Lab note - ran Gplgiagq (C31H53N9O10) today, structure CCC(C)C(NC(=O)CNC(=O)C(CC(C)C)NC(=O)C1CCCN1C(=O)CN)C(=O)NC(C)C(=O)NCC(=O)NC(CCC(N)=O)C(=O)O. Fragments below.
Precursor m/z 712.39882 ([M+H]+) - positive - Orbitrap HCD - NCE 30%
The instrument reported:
70.06496 87
147.07629 100
155.08165 78
172.10849 59
204.09836 86
268.16687 67
275.13632 75
325.18747 72
